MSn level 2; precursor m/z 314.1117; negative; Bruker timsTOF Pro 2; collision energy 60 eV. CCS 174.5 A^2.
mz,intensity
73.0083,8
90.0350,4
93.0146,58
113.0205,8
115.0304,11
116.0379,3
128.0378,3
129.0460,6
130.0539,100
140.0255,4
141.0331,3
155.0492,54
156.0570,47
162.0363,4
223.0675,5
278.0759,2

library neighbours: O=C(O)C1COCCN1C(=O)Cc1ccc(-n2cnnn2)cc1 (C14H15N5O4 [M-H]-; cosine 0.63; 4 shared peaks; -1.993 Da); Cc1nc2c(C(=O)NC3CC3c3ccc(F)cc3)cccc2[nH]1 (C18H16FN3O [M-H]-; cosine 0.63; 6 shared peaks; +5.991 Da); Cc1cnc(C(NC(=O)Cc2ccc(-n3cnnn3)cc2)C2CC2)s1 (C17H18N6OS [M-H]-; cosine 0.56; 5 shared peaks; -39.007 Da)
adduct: [M-H]-
candidate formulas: C14H16F3N3O2 (-1.5 ppm), C17H15F2N3O (+2.1 ppm), C11H17F4N3O3 (-5.2 ppm), C14H22ClN3OS (+5.6 ppm); 42 CHNOPSFCl formulas within 10 ppm
formula: C17H15F2N3O
smiles: c1(C(C)NC(=O)c2ccc3cncn3c2C)ccc(F)cc1F
name: N-[1-(2,4-difluorophenyl)ethyl]-5-methylimidazo[1,5-a]pyridine-6-carboxamide
